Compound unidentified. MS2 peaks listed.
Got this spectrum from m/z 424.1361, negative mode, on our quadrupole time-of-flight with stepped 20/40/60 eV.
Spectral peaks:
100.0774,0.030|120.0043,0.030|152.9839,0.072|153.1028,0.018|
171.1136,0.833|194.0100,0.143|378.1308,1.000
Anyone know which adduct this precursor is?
[M+HCOO]-
From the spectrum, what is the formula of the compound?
C18H25N3O2S2
Q: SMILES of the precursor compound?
Cc1nc(-c2ccc(CCNC(=O)C(C)NC(=O)C(C)(C)C)s2)cs1
